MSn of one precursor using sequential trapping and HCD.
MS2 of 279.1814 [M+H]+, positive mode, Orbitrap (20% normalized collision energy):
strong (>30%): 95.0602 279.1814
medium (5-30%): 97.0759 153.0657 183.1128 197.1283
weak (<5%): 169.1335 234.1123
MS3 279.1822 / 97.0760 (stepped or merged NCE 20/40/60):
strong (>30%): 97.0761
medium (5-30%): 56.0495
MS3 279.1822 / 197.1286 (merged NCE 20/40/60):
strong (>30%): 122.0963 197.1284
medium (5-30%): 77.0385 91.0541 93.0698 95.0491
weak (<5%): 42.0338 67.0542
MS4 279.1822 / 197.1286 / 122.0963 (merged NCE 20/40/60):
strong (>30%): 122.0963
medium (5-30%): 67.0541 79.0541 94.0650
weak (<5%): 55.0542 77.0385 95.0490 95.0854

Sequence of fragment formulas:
C14H23N4O2+, minus C9H14N2O2 gives C5H9N2+
C14H23N4O2+, minus C4H6N2 gives C10H17N2O2+, minus C2H5NO2 gives C8H12N+
- What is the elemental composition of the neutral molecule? C14H22N4O2
- Structure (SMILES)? Cn1ccnc1COCC(=O)NC12CCCC1NCC2
- Best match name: 2-[(1-methyl-1H-imidazol-2-yl)methoxy]-N-{octahydrocyclopenta[b]pyrrol-3a-yl}acetamide
